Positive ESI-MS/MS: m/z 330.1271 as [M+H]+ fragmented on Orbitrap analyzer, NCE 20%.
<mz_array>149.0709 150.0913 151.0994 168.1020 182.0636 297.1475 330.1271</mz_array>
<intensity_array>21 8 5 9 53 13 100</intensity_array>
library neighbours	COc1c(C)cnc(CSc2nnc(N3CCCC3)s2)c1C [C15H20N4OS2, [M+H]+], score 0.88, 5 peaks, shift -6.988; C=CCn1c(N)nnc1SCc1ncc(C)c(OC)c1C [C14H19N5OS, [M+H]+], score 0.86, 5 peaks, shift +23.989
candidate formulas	C17H19N3O2S (+0.1 ppm), C8H21FN7O2PS (-0.3 ppm), C17H16F5N (-1.4 ppm), C12H20ClN7S (+2.7 ppm), C14H20FN3O3S (-3.4 ppm); 27 CHNOPSFCl formulas within 5 ppm
formula	C17H19N3O2S
class	Organoheterocyclic compounds / Benzimidazoles
smiles	COc1ccc2nc(SCc3ncc(C)c(OC)c3C)[nH]c2c1
name	Ufiprazole
